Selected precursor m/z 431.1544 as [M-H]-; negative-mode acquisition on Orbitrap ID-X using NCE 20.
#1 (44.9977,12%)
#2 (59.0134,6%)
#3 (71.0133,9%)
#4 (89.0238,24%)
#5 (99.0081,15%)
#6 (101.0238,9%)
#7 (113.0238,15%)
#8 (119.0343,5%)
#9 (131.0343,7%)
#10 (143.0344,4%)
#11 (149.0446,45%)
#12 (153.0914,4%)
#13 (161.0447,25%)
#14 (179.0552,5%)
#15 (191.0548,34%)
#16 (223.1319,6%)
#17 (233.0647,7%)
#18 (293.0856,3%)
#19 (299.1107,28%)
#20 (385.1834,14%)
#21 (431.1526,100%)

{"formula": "C19H28O11", "diagnostic_ions": "113.0238 = hexuronic-acid or hexose ring fragment", "name": "Darendoside A", "smiles": "OCC1OC(OCCc2ccc(O)cc2)C(OC2OCC(O)(CO)C2O)C(O)C1O"}
